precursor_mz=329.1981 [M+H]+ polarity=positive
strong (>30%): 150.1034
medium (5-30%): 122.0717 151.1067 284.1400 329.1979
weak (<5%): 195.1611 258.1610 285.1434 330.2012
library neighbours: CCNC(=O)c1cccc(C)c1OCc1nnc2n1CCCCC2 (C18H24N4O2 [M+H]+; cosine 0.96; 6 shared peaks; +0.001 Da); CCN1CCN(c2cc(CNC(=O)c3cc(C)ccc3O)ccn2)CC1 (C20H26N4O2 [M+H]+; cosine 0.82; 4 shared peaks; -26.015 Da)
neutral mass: 328.1899
formula: C18H24N4O2
neutral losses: C2H7N (dimethylamine or ethylamine) to 284.1400
smiles: CCNC(=O)c1cccc(C)c1OCc1nnc(C2CCC2)n1C
name: 2-[(5-cyclobutyl-4-methyl-4H-1,2,4-triazol-3-yl)methoxy]-N-ethyl-3-methylbenzamide
instrument: Bruker timsTOF Pro 2
collision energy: 20 eV
ccs: 182.7
